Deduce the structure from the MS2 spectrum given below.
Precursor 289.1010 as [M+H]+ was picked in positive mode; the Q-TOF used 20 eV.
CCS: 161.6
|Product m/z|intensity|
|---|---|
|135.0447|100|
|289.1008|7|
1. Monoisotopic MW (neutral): 288.0932
2. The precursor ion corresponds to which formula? C15H17N2O2S+
3. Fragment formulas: 135.0447 C8H7O2+
4. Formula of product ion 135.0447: C8H7O2+
5. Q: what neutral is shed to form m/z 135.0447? C7H10N2S
6. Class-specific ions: 135.0447 = methylenedioxybenzyl or methoxybenzoyl
7. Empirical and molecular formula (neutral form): C15H16N2O2S
8. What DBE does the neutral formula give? 9
9. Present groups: amide, methoxy, benzene ring, thiazole
10. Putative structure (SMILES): COc1ccccc1C(=O)N(c1nc(C)cs1)C1CC1
